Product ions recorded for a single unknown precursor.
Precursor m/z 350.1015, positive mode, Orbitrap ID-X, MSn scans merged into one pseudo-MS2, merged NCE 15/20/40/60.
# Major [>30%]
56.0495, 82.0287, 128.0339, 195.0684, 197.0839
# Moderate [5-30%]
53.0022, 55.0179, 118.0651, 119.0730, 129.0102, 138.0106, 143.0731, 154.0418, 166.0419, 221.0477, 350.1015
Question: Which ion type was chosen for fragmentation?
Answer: [M+H]+
Question: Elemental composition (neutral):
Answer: C15H16ClN5O3
Question: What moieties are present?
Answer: carboxylic acid, amide, aniline nitrogen, benzene ring, piperazine, aryl chloride
Question: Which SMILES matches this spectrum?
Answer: O=C(O)Cn1cc(C(=O)N2CCN(c3cccc(Cl)c3)CC2)nn1
